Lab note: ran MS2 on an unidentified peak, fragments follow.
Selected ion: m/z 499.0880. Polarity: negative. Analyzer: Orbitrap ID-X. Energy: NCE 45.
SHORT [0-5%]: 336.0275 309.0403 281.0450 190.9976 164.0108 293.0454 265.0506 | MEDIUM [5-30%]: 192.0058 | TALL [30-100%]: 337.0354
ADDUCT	[M-H]-
NEUTRAL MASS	500.0955
PRECURSOR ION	C24H19O12-
FRAGMENTS	337.0354 C18H9O7-, 336.0275 C18H8O7-, 309.0403 C17H9O6-, 192.0058 C9H4O5-
NEUTRAL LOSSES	C6H10O5 (an anhydrohexose) to 337.0354
FORMULA	C24H20O12
RDBE	15
CLASS	Coumarins and derivatives
NP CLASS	Shikimates and Phenylpropanoids > Coumarins
GROUPS	phenol; alcohol; glycoside; benzene ring
NAME	demethyldaphnoretin-7-O-glucoside
SMILES	O=c1ccc2ccc(Oc3cc4cc(O)c(OC5OC(CO)C(O)C(O)C5O)cc4oc3=O)cc2o1
REPORTED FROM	Daphne oleoides
